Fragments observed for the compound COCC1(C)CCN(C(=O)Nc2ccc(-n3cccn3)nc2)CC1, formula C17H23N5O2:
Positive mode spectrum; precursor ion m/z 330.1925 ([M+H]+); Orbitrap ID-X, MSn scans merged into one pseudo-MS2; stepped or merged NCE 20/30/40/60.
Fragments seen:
+++ [> 30 %]:
187.061
++ [5–30 %]:
330.193	160.050	158.047	144.138	137.034	117.057	82.029
